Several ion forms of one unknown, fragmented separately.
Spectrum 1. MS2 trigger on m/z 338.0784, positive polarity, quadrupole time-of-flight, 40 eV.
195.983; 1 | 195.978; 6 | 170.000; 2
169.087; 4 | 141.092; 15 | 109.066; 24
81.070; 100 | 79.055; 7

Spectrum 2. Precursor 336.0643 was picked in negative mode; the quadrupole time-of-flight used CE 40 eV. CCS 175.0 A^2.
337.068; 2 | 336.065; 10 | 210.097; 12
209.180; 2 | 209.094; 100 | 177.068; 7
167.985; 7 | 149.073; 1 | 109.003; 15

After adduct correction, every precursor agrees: 337.0711 from 338.0784 as [M+H]+, 337.0716 from 336.0643 as [M-H]-.
formula	C12H14F3N3O3S
fragments	from the [M+H]+ precursor, 195.978 C4HF3N3OS+, 169.087 C9H13O3+, 141.092 C8H13O2+, 81.070 C6H9+, 79.055 C6H7+
smiles	COC(=O)C1CCCC(C(=O)Nc2nnc(C(F)(F)F)s2)C1
name	methyl 3-{[5-(trifluoromethyl)-1,3,4-thiadiazol-2-yl]carbamoyl}cyclohexane-1-carboxylate
